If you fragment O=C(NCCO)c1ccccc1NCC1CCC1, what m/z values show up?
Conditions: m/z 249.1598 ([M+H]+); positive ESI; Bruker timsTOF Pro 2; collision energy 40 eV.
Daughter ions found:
Tall [30-100%] at m/z 132.0815 [C9H10N+]; 160.0768 [C10H10NO+]; 170.0972 [C12H12N+].
Medium [5-30%] at m/z 115.0549 [C9H7+]; 117.0581 [C8H7N+]; 120.0455 [C7H6NO+]; 130.0661 [C9H8N+]; 132.0459 [C8H6NO+]; 142.0659 [C10H8N+]; 144.0815 [C10H10N+]; 146.0610 [C9H8NO+]; 154.0660 [C11H8N+]; 155.0737 [C11H9N+]; 168.0824 [C12H10N+].
Short [0-5%] at m/z 92.0499 [C6H6N+]; 105.0705; 106.0658 [C7H8N+]; 128.0504 [C9H6N+]; 128.0625 [C10H8+].
Ion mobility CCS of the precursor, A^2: 160.9
